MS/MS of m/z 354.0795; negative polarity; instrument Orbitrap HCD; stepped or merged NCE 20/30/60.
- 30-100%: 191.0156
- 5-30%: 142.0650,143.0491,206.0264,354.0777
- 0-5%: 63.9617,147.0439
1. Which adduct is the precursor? [M-H]-
2. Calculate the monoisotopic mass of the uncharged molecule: 355.0878
3. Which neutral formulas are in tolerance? C8H17ClF3N5O5 (-0.7 ppm), C19H17NO4S (-3.0 ppm), C15H13N7O2S (+4.6 ppm); 53 CHNOPSFCl formulas within 5 ppm
4. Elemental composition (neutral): C19H17NO4S
5. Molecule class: Amino acids, peptides, and analogues
6. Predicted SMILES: c1ccccc1CC(NS(=O)(=O)c1ccc2ccccc2c1)C(=O)O
